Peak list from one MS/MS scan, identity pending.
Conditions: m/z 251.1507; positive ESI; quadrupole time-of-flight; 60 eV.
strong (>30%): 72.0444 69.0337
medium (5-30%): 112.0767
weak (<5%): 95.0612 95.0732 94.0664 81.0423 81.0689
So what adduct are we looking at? [M+H]+
State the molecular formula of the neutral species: C12H18N4O2
Compound: (2S,4S)-4-methyl-6-oxo-N-[2-(1H-pyrazol-1-yl)ethyl]piperidine-2-carboxamide
Proposed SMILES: CC1CC(=O)NC(C(=O)NCCn2cccn2)C1
